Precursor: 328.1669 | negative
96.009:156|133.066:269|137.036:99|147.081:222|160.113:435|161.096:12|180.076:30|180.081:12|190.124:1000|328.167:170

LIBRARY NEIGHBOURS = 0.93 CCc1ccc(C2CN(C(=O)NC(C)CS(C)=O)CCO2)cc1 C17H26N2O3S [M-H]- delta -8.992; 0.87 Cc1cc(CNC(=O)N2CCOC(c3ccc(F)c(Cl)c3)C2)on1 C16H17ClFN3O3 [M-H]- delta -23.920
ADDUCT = [M-H]-
CANDIDATE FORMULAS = C18H23N3O3 (+0.7 ppm), C15H27ClF3NO (+2.6 ppm), C18H23F4N (-7.6 ppm); 35 CHNOPSFCl formulas within 10 ppm
FORMULA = C18H23N3O3
RDBE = 9
GROUPS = urea, benzene ring, morpholine
NAME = 2-(4-ethylphenyl)-N-[(3-methyl-1,2-oxazol-5-yl)methyl]morpholine-4-carboxamide
SMILES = CCc1ccc(C2CN(C(=O)NCc3cc(C)no3)CCO2)cc1
INSTRUMENT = Bruker timsTOF Pro 2
COLLISION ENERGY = 20 eV
CCS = 190.3
